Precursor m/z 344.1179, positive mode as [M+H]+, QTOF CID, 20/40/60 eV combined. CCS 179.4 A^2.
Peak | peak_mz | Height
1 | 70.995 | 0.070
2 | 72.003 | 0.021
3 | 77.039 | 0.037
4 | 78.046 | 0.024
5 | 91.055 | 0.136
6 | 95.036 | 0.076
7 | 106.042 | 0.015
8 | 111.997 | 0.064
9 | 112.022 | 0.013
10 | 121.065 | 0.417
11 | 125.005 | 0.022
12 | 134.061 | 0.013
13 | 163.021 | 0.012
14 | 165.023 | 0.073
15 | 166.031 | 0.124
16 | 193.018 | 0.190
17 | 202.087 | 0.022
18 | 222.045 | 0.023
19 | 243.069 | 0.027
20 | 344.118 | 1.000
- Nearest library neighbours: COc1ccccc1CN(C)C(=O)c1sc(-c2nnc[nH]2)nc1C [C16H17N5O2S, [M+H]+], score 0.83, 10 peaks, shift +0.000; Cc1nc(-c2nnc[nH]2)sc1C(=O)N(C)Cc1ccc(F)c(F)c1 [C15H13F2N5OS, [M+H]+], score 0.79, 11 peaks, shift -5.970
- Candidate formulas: C16H17N5O2S (+1.0 ppm), C10H23Cl2N7S (-1.9 ppm), C13H21ClF3N3S (+2.7 ppm); 70 CHNOPSFCl formulas within 10 ppm
- Empirical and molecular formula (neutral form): C16H17N5O2S
- Inferred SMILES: COc1cccc(CN(C)C(=O)c2sc(-c3nnc[nH]3)nc2C)c1
